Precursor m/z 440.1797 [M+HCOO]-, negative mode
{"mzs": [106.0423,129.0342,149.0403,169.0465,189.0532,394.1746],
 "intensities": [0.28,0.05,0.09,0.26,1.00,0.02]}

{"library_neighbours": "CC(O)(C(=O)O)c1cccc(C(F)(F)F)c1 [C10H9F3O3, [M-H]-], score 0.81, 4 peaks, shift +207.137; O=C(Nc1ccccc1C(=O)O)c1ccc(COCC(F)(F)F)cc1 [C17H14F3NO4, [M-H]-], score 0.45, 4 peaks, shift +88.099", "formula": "C20H24F3N3O2", "precursor_ion": "C21H25F3N3O4-", "fragments": "189.0532 C9H8F3O-, 169.0465 C9H7F2O-, 149.0403 C9H6FO-, 129.0342 C9H5O-", "smiles": "CC(C)n1ncc2c1C(NC(=O)Cc1cccc(OCC(F)(F)F)c1)CCC2", "instrument": "Bruker timsTOF Pro 2", "collision_energy": "40 eV", "ccs": "197.1"}
